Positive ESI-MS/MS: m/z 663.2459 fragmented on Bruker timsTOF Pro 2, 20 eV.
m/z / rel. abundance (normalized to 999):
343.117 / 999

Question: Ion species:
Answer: [2M+Na]+
Question: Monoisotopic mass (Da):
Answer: 320.1273
Question: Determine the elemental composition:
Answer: C18H16N4O2
